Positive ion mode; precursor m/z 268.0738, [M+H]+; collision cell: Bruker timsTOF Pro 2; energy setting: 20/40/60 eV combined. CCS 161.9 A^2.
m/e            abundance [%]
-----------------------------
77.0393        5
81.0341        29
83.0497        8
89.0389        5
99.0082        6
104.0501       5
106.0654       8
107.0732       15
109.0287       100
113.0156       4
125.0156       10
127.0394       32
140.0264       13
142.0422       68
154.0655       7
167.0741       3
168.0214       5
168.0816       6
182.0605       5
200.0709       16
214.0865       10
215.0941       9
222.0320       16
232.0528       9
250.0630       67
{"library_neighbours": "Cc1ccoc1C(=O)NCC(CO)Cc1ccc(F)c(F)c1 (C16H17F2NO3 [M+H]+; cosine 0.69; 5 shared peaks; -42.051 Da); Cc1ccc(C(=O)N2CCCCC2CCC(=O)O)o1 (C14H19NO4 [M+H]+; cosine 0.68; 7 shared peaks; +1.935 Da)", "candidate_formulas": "C13H14ClNO3 (+1.1 ppm), C7H14F4NO3P (+6.7 ppm), C8H14FN3O4S (-8.9 ppm), C6H8F3N7O2 (-9.9 ppm); 27 CHNOPSFCl formulas within 10 ppm", "formula": "C13H14ClNO3", "precursor_ion": "C13H15ClNO3+", "groups": "carboxylic acid; amide; benzene ring; aryl chloride", "name": "rac-(1R,2S)-1-[(3-chloro-4-methylphenyl)carbamoyl]-2-methylcyclopropane-1-carboxylic acid", "smiles": "Cc1ccc(NC(=O)C2(C(=O)O)CC2C)cc1Cl"}
